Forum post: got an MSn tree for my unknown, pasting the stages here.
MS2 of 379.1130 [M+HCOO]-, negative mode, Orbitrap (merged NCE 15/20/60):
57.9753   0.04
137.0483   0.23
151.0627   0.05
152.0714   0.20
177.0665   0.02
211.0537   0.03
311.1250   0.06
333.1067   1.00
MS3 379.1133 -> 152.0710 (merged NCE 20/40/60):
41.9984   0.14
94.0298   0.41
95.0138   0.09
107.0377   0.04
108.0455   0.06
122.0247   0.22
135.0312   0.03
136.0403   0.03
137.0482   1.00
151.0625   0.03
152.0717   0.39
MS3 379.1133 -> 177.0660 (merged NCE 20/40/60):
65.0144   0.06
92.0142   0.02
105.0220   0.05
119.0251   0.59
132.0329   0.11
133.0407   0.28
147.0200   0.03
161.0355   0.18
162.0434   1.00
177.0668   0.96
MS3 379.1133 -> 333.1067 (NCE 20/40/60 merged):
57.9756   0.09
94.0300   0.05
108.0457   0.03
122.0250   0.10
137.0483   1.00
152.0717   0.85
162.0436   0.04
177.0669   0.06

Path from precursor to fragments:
C18H20FN2O4S- -(C10H10FNO2S)-> C8H10NO2-
C18H20FN2O4S- -(CH2O2)-> C17H18FN2O2S-
Which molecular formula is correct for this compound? C17H19FN2O2S
Report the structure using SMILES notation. COc1cc(NC(=S)NCCc2ccc(F)cc2)cc(OC)c1
